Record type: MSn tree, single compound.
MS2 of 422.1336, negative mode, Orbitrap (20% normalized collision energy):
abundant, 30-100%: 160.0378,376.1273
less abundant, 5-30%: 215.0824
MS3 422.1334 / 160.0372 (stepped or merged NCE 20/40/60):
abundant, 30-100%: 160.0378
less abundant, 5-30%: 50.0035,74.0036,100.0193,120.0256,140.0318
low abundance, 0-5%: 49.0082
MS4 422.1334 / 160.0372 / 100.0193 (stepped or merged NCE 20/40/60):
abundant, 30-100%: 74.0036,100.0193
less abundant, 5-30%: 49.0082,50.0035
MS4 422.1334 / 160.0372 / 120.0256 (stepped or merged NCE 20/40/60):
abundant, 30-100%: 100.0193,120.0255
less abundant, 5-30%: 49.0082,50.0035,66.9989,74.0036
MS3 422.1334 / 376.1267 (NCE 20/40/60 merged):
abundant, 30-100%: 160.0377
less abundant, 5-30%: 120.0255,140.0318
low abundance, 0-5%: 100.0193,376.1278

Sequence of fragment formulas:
C20H19F3N3O4-, minus C13H14N2O4 gives C7H5F3N-, minus F3H3 gives C7H2N-
C20H19F3N3O4-, minus C13H14N2O4 gives C7H5F3N-, minus F2H2 gives C7H3FN-
C20H19F3N3O4-, minus CH2O2 gives C19H17F3N3O2-
adduct: [M+HCOO]-
formula: C19H18F3N3O2
smiles: c1cccc(N2CC(CNC(=O)Nc3ccccc3C(F)(F)F)CC2=O)c1
